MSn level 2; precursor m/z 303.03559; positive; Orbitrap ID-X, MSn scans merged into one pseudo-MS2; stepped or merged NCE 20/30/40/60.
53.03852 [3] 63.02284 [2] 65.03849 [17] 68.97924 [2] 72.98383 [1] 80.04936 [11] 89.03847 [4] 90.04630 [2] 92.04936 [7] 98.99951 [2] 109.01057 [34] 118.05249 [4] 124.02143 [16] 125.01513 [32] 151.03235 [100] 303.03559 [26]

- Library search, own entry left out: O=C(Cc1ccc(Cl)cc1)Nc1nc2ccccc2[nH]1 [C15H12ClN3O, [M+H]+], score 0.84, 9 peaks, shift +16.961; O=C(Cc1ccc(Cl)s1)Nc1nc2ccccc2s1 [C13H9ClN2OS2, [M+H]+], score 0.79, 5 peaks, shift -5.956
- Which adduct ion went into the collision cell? [M+H]+
- Deduce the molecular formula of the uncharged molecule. C15H11ClN2OS
- Interpreted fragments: 151.03235 C7H7N2S+, 125.01513 C7H6Cl+, 89.03847 C7H5+
- Enter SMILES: O=C(Cc1ccccc1Cl)Nc1nc2ccccc2s1
